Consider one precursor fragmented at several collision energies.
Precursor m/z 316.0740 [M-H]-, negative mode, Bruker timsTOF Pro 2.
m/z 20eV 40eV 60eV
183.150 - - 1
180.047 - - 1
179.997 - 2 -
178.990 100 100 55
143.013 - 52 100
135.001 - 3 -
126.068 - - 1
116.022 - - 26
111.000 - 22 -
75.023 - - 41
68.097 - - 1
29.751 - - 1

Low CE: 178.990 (C9H4ClO2-) most intense. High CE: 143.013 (C9H3O2-) most intense.
fragments	178.990 C9H4ClO2-; 143.013 C9H3O2-
formula	C17H16ClNO3
smiles	O=C(NC(C1CC1)C1CC1)c1cc(=O)c2cc(Cl)ccc2o1
